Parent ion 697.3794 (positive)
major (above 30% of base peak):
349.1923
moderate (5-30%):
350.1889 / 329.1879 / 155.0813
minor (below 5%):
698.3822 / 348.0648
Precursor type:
[2M+H]+
neutral_monoisotopic_mass:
348.1849
Anyone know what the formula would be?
C19H25FN2O3
What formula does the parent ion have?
C38H51F2N4O6+
Structure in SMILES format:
O=C1CC(N(C(=O)CC23CC4CC(CC(F)(C4)C2)C3)C2CC2)C(=O)N1
Which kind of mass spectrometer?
Bruker timsTOF Pro 2
CE:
20 eV
CCS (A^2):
245.8
